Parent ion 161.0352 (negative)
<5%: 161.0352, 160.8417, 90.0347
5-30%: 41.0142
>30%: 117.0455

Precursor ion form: [M-H]-
Mass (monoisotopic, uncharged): 162.0429
Candidate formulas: C8H6N2O2 (-2.8 ppm)
Suggest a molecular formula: C8H6N2O2
Note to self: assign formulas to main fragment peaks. 117.0455 C7H5N2-
functional_groups: carboxylic acid, benzene ring, pyrazole
Connectivity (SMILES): O=C(O)c1n[nH]c2ccccc12
Title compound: Indazole-3-carboxylic acid
Instrument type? Orbitrap ID-X, MSn scans merged into one pseudo-MS2
CE: NCE 15/20/40/60 merged
